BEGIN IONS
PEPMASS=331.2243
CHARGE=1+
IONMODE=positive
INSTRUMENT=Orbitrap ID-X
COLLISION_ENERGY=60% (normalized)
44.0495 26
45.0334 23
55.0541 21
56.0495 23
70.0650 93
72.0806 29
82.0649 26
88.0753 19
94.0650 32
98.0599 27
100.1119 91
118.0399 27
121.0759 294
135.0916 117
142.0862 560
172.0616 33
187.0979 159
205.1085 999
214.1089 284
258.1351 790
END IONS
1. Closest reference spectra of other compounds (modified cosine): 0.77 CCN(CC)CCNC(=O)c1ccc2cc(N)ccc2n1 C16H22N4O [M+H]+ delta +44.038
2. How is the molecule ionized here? [M+H]+
3. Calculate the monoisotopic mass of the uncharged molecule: 330.2168
4. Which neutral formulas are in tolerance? C17H26N6O (+0.6 ppm), C14H27FN6O2 (-2.8 ppm), C16H31ClN4O (-4.9 ppm); 11 CHNOPSFCl formulas within 5 ppm
5. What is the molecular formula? C17H26N6O
6. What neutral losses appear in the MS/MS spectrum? C4H11N (diethylamine) to 258.1351
7. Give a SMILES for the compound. CCN(CC)CCNC(=O)c1cc(N2CCCC2)n2nccc2n1
8. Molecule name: N-[2-(DIETHYLAMINO)ETHYL]-7-(PYRROLIDIN-1-YL)PYRAZOLO[1,5-A]PYRIMIDINE-5-CARBOXAMIDE
